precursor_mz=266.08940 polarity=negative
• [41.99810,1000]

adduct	[M-H]-
candidate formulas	C10H13N5O4 (-0.3 ppm), C7H14FN5O5 (-4.6 ppm), C11H14FN5S (+4.8 ppm); 9 CHNOPSFCl formulas within 5 ppm
formula	C10H13N5O4
groups	alcohol, pyrimidine
smiles	OCC1OC(n2cc(C)c(=O)[nH]c2=O)CC1N=[N+]=[N-]
name	zidovudine [azt]
instrument	Orbitrap ID-X
collision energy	60% (normalized)
